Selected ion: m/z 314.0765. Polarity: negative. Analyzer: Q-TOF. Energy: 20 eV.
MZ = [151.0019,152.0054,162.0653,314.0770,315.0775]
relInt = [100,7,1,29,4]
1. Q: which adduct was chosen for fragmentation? [M-H]-
2. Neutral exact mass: 315.0842
3. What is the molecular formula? C16H14FN3OS
4. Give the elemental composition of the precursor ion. C16H13FN3OS-
5. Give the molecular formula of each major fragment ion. 151.0019 C8H4FS-
6. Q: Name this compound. 4-fluoro-N-{5H,6H,7H,8H-imidazo[1,2-a]pyridin-6-yl}-1-benzothiophene-2-carboxamide
7. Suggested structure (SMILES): O=C(NC1CCc2nccn2C1)c1cc2c(F)cccc2s1
